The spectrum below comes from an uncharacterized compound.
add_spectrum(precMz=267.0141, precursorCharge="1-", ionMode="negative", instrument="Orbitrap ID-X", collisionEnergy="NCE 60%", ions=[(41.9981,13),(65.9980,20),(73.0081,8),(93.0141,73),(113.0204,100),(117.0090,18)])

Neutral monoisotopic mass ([M-H]-): 267.0141 + 1.0073 = 268.0214 Da
Mass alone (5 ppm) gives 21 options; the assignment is C12H7ClF2N2O, error -0.4 ppm, RDBE 9.
Main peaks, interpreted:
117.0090 C6HN2O-, loss of C6H5ClF2
113.0204 C6H3F2-, loss of C6H3ClN2O
93.0141 C6H2F-, loss of C6H4ClFN2O
73.0081 C6H-, loss of C6H5ClF2N2O
41.9981 CNO-, loss of C11H6ClF2N; cyanate
Suggested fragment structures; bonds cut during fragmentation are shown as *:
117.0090 *C(=O)Nc1ccc(*)nc1
113.0204 *c1ccc(F)c(F)c1
Formula C12H7ClF2N2O - structure O=C(Nc1ccc(Cl)nc1)c1ccc(F)c(F)c1.
